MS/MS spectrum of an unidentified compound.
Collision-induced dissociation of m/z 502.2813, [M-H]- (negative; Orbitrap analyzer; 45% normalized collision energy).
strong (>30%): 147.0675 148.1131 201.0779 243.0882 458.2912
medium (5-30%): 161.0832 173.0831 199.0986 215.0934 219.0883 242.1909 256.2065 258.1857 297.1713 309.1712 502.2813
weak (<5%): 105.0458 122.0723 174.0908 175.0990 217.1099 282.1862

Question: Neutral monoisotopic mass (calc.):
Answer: 503.2896
Question: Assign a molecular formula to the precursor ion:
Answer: C29H36N5O3-
Question: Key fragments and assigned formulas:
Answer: 201.0779 C10H9N4O-; 148.1131 C10H14N-; 147.0675 C7H7N4-
Question: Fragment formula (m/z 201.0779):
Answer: C10H9N4O-
Question: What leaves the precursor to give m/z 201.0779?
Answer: C19H27NO2
Question: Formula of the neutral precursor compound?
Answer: C29H37N5O3
Question: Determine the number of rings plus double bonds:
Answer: 14
Question: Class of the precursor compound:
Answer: Organoheterocyclic compounds / Triazolopyrimidines
Question: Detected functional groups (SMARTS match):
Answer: lactone; pyridine; pyrimidine
Question: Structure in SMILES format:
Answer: CCc1cc(CCC2(C3CCCC3)CC(O)=C(Cc3nc4nc(C)cc(C)n4n3)C(=O)O2)cc(CC)n1
Question: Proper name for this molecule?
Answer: Filibuvir
